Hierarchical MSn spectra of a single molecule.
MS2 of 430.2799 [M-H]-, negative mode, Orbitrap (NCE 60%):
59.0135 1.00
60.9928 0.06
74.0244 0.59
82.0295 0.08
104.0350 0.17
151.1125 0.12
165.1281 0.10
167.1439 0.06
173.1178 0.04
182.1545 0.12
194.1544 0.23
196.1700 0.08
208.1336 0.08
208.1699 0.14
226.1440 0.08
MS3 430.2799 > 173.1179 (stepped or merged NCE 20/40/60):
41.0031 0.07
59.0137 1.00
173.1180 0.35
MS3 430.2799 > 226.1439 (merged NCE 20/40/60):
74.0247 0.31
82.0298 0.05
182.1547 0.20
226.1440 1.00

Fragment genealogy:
C22H40NO7- -(C13H23NO4)-> C9H17O3-
C22H40NO7- -(C10H20O4)-> C12H20NO3-
- What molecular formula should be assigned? C22H41NO7
- SMILES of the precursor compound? O=C(O)C(CO)NC(=O)CC(CCCCC(C)C)OC(=O)CC(O)CCC(C)CC
